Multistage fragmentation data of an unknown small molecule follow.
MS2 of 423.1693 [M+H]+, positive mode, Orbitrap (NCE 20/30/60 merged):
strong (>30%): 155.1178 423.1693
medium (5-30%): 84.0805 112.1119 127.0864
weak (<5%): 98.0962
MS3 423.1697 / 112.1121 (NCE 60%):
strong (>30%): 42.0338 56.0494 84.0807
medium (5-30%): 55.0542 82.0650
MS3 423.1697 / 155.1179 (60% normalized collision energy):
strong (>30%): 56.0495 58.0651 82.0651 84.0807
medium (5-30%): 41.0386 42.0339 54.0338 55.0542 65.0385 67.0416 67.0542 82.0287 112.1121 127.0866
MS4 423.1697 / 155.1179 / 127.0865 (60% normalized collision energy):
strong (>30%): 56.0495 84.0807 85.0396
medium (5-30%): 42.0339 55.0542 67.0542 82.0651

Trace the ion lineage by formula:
C19H27N4O5S+, minus C12H13N3O5S gives C7H14N+
C19H27N4O5S+, minus C11H12N2O4S gives C8H15N2O+, minus C2H4 gives C6H11N2O+
Q: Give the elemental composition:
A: C19H26N4O5S
Q: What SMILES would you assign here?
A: CCN1CCCC1CNC(=O)c1nc(CCS(=O)(=O)c2ccc(OC)cc2)no1
Q: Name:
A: N-[(1-ETHYLPYRROLIDIN-2-YL)METHYL]-3-[2-(4-METHOXYBENZENESULFONYL)ETHYL]-1,2,4-OXADIAZOLE-5-CARBOXAMIDE
